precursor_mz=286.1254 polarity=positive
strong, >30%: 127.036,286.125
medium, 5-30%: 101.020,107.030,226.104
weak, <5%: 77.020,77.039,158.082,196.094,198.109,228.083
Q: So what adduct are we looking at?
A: [M+H]+
Q: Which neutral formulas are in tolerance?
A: C14H17F2NO3 (+1.7 ppm), C17H19NOS (-2.1 ppm), C7H20FN7S2 (-8.6 ppm); 24 CHNOPSFCl formulas within 10 ppm
Q: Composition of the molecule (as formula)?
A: C14H17F2NO3
Q: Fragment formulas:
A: 228.083 C11H12F2NO2+, 226.104 C12H14F2NO+, 127.036 C7H5F2+, 107.030 C7H4F+
Q: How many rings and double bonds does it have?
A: 6
Q: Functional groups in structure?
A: ester; methoxy; tertiary amine; benzene ring; morpholine; aryl fluoride
Q: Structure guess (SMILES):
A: CC1CN(Cc2cccc(F)c2F)CC(C(=O)OC)O1
Q: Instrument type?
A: Bruker timsTOF Pro 2
Q: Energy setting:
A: 20/40/60 eV combined
Q: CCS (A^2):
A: 164.0
